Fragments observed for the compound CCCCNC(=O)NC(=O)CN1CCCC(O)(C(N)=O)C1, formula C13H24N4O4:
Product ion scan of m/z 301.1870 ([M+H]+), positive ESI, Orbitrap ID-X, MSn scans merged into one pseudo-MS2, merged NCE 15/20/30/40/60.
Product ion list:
MEDIUM, 5-30%: 82.065 [C5H8N+] 96.081 [C6H10N+] 155.082 [C7H11N2O2+] 183.077 [C8H11N2O3+]
LARGE, above 30% of base peak: 112.076 [C6H10NO+] 139.087 [C7H11N2O+] 157.097 [C7H13N2O2+] 228.098 [C9H14N3O4+]
